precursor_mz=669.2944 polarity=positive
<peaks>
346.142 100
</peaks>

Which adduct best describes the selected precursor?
[2M+Na]+
What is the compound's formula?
C20H21NO3
rdbe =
11
MS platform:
Bruker timsTOF Pro 2
Collision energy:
20 eV
Collision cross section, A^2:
253.2
